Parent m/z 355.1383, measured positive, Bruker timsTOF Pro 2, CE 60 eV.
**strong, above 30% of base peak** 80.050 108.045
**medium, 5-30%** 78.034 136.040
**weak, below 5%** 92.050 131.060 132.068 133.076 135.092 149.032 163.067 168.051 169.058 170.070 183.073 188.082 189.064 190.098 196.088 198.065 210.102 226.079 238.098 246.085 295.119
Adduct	[M+H]+
Formula	C16H17F3N4O2
Smiles	O=C(Cn1ccccc1=O)NCC1CCc2nc(C(F)(F)F)cn2C1
